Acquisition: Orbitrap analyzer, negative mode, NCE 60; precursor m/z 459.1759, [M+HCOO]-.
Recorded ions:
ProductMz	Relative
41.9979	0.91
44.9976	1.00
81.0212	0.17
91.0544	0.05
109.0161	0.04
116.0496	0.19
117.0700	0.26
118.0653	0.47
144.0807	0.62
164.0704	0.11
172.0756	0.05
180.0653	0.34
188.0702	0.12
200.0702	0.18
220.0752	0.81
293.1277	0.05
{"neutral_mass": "414.1791", "fragments": "180.0653 C9H10NO3-, 144.0807 C10H10N-, 118.0653 C8H8N-, 44.9976 CHO2-, 41.9979 CNO-", "formula": "C22H26N2O6", "smiles": "COC(=O)C(Cc1ccccc1)NC(=O)CCNC(=O)c1ccc(OC)c(OC)c1"}
